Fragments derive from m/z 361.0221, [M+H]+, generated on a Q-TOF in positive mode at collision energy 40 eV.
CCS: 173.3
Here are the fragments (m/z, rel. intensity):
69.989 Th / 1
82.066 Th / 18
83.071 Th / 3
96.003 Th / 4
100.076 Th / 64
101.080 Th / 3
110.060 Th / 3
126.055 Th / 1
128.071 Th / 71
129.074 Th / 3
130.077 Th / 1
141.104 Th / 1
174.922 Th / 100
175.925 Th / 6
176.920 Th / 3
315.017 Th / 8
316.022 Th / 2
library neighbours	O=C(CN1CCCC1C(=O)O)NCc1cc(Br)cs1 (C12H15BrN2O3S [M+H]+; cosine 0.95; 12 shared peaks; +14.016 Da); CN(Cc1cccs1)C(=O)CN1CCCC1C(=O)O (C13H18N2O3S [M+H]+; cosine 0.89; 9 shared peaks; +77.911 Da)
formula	C13H17BrN2O3S
smiles	CN(Cc1cc(Br)cs1)C(=O)CN1CCCC1C(=O)O
